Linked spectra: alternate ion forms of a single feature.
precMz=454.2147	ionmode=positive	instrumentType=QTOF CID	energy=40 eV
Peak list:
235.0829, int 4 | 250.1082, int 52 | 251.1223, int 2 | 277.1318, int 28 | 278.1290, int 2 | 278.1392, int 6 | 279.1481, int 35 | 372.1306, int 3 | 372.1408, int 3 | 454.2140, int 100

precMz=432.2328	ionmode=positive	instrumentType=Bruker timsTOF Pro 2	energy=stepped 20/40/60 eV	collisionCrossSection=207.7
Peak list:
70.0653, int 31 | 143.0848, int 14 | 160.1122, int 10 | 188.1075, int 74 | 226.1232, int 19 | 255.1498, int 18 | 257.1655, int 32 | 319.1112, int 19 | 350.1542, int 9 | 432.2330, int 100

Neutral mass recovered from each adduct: 431.2255 from 454.2147 as [M+Na]+; 431.2255 from 432.2328 as [M+H]+.
- Assigned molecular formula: C23H33N3O3S
- Annotate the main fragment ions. from the [M+Na]+ precursor, 278.1392 C16H19N2NaO+; 277.1318 C16H18N2NaO+; 250.1082 C14H15N2NaO+; 235.0829 C13H12N2NaO+
- Proposed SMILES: C1CCC(N(C)S(=O)(=O)N2CCCC2c2nc(-c3ccccc3)c(C(C)C)o2)CC1
